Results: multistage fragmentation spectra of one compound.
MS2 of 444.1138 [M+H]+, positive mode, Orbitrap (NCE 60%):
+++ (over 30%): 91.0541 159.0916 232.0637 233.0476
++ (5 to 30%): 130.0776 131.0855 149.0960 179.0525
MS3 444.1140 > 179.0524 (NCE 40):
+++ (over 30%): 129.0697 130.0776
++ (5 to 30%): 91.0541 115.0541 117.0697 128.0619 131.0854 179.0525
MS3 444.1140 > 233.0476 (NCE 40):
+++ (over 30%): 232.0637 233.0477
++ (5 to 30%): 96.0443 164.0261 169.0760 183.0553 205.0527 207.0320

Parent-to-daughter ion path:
C22H23ClN3O3S+ -(C12H12ClN3O2)-> C10H11OS+
C22H23ClN3O3S+ -(C10H13NO2S)-> C12H10ClN2O+
1. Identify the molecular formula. C22H22ClN3O3S
2. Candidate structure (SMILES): O=c1ccc(-c2ccc(Cl)cc2)nn1CCNS(=O)(=O)c1ccc2c(c1)CCCC2
